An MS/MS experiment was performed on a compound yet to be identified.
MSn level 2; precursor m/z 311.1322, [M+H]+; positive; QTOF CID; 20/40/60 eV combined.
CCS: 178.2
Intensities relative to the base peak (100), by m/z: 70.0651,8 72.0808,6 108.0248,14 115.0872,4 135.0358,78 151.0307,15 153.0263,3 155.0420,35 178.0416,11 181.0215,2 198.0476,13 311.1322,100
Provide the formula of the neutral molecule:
C14H16F2N4O2
Best-matching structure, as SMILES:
CC(=O)NC(c1nc(-c2ccc(C(F)F)nc2)no1)C(C)C
